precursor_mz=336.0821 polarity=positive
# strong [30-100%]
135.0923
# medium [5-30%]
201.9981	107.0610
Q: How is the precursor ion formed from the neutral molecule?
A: [M+H]+
Q: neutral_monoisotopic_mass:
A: 335.0746
Q: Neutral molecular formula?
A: C14H18BrN5
Q: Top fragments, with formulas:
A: 201.9981 C6H9BrN3+; 135.0923 C8H11N2+; 107.0610 C6H7N2+
Q: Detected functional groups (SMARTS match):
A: pyrazole; pyrimidine; aryl bromide
Q: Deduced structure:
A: Cc1nc(C)c(Br)c(NCc2cnn3c2CCCC3)n1
Q: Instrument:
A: Bruker timsTOF Pro 2
Q: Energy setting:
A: 40 eV
Q: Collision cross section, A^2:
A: 174.8
